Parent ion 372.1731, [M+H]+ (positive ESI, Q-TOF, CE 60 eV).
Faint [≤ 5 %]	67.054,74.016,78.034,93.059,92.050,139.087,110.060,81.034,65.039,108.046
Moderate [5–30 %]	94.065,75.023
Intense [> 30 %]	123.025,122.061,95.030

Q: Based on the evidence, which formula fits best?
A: C20H22FN3O3
Q: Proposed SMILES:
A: COc1ccc(CNC(=O)C2CCN(C(=O)c3ccc(F)cc3)CC2)cn1
